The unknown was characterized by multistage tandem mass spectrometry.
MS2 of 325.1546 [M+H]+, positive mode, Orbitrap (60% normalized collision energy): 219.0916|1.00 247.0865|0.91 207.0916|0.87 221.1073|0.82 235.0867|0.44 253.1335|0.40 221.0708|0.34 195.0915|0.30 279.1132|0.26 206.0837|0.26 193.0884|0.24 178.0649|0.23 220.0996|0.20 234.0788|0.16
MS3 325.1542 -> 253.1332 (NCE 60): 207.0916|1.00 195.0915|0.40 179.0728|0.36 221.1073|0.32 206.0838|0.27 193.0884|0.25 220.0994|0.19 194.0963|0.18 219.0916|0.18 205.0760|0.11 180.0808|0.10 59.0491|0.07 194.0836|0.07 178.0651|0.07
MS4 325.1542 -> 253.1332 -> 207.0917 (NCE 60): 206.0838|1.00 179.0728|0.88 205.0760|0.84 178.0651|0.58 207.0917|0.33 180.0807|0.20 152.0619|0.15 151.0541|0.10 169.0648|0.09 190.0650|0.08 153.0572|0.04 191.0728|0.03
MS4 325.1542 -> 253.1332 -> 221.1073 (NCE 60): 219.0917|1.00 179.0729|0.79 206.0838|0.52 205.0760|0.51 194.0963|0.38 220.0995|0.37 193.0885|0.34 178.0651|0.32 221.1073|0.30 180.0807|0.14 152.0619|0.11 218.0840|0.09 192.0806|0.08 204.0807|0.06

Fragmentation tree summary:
C19H21N2O3+ -(C3H4O2)-> C16H17N2O+ -(C2H6O)-> C14H11N2+
C19H21N2O3+ -(C3H4O2)-> C16H17N2O+ -(CH4O)-> C15H13N2+
{"formula": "C19H20N2O3", "smiles": "O(CC)C(=O)c1cnc2c(ccc3ccccc32)c1NCCOC"}
